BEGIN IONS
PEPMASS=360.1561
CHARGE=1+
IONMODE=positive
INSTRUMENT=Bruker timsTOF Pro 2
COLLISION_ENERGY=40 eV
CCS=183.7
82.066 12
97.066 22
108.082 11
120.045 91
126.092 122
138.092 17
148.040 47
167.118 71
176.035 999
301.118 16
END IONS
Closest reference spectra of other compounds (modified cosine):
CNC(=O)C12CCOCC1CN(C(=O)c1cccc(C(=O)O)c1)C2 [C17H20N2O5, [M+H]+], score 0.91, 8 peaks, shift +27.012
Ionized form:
[M+H]+
Neutral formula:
C18H21N3O5
Lost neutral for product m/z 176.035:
C9H16N2O2
SMILES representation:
O=c1oc2c(C(=O)N3CC4COCCC4(C(=O)NC)C3)cccc2n1C
